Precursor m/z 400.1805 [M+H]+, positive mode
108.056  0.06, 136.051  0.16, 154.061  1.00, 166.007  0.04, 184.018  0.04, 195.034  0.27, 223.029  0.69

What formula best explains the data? C20H25N5O2S. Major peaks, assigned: 223.029 C8H7N4O2S+, 195.034 C7H7N4OS+, 166.007 C6H4N3OS+. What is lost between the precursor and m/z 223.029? C12H19N. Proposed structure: CN(C(=O)CSc1nc2cn(C)nc2c(=O)n1CCC(C)C)c1ccccc1. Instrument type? Orbitrap ID-X. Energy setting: NCE 60%.
